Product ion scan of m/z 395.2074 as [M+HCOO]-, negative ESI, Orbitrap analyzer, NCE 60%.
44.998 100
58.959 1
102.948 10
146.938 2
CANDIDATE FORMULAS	C14H23FN10 (+0.2 ppm), C20H30O5 (-0.4 ppm), C14H31N4O4P (+2.6 ppm); 14 CHNOPSFCl formulas within 5 ppm
FORMULA	C20H30O5
FRAGMENTS	44.998 CHO2-
CLASS	Gamma butyrolactones
SMILES	C=C1CCC2C(C)(CO)C(O)CCC2(C)C1CC=C1C(=O)OCC1O
NAME	Andrographolide
MAIN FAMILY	Acanthaceae
